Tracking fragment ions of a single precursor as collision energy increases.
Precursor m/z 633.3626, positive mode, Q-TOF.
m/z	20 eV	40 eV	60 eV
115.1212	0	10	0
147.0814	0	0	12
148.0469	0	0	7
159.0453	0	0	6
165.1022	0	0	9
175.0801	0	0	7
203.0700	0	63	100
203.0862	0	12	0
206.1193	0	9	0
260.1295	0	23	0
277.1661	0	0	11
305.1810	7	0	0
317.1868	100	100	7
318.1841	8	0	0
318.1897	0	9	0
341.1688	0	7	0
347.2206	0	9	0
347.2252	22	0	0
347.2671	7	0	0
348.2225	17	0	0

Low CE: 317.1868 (C18H25N2O3+) most intense. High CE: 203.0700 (C12H11O3+) most intense.
In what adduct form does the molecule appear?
[2M+H]+
List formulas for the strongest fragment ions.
317.1868 C18H25N2O3+; 260.1295 C15H18NO3+; 203.0700 C12H11O3+; 147.0814 C10H11O+
Anyone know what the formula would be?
C18H24N2O3
SMILES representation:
CC1CN(C(=O)C2CC2c2ccc3c(c2)OCCO3)CC(C)N1
What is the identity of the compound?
1-[2-(2,3-dihydro-1,4-benzodioxin-6-yl)cyclopropanecarbonyl]-3,5-dimethylpiperazine
